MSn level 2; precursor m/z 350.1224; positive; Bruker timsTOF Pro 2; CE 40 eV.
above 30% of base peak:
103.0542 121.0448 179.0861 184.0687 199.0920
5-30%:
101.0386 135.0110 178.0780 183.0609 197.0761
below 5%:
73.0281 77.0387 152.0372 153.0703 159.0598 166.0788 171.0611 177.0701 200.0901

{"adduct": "[M+H]+", "neutral_mass": "349.1148", "precursor_ion": "C18H21FNO3S+", "fragments": "199.0920 C14H12F+; 197.0761 C14H10F+; 179.0861 C11H12FO+; 178.0780 C14H10+; 135.0110 C4H7O3S+; 121.0448 C8H6F+; 103.0542 C8H7+; 101.0386 C8H5+", "diagnostic_ions": "77.0387 = phenyl", "formula": "C18H20FNO3S", "rdbe": "9", "groups": "amide; benzene ring; aryl fluoride", "smiles": "CS(=O)(=O)CCC(=O)NC(Cc1ccccc1)c1ccccc1F", "name": "N-[1-(2-fluorophenyl)-2-phenylethyl]-3-methanesulfonylpropanamide"}
